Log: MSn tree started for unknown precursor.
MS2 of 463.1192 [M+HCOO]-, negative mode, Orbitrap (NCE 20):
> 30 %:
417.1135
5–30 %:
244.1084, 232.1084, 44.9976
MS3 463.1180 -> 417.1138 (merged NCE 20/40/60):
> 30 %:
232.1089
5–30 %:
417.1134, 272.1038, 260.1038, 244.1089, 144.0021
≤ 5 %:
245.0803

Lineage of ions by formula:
C21H21ClFN4O5- -(CH2O2)-> C20H19ClFN4O3-
From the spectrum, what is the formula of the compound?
C20H20ClFN4O3
Please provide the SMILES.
CNC(=O)CNC(=O)c1cccc(NC2CCN(c3ccc(Cl)c(F)c3)C2=O)c1
